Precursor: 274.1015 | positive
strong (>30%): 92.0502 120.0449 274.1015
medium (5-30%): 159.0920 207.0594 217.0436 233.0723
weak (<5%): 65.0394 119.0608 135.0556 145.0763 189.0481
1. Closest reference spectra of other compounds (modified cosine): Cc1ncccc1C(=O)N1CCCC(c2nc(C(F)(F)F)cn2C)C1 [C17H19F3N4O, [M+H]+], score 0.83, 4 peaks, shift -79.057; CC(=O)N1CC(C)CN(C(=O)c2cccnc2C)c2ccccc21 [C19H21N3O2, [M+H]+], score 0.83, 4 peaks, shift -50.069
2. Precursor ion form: [M+H]+
3. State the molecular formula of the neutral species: C14H15N3OS
4. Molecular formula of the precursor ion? C14H16N3OS+
5. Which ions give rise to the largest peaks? 159.0920 C10H11N2+, 120.0449 C7H6NO+, 92.0502 C6H6N+
6. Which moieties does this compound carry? amide; pyridine; thiazole
7. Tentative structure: Cc1ccc(C(=O)N(c2nc(C)cs2)C2CC2)cn1
8. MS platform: Bruker timsTOF Pro 2
9. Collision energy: stepped 20/40/60 eV
10. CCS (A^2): 161.8
